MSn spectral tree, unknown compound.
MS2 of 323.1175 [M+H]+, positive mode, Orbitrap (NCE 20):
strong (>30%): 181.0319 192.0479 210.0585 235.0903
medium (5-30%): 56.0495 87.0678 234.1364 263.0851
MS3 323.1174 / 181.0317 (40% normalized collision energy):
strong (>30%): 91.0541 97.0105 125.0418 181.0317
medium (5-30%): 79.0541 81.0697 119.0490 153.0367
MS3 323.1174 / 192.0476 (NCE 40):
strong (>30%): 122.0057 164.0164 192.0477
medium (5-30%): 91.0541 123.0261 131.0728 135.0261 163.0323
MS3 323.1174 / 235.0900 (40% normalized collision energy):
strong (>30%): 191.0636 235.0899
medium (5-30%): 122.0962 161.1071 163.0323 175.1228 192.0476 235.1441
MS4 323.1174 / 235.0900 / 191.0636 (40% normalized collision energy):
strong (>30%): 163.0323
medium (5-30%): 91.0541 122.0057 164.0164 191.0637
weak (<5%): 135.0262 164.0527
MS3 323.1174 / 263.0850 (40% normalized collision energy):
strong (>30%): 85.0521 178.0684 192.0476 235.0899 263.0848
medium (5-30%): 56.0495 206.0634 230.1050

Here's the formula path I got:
C14H19N4O3S+, minus CH4N2O gives C13H15N2O2S+
Formula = C14H18N4O3S
Name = N-(2-methoxyethyl)-2-(4-oxo-5,6,7,8-tetrahydro[1]benzothieno[2,3-d][1,2,3]triazin-3(4H)-yl)acetamide
Smiles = COCCNC(=O)Cn1nnc2sc3c(c2c1=O)CCCC3
